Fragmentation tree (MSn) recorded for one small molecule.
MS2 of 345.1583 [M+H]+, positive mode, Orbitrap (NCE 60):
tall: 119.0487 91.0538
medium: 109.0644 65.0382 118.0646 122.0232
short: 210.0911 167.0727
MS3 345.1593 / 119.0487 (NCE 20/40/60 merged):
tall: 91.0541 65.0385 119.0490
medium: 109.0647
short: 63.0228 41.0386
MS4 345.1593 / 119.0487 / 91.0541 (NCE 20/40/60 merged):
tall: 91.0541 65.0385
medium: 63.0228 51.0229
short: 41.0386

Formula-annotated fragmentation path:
C22H21N2O2+, minus C14H14N2O gives C8H7O+, minus CO gives C7H7+
What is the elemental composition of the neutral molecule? C22H20N2O2
Output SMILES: c1ccc(C2CC(c3ccc(C)cc3)=NN2C(=O)c2ccccc2C)o1
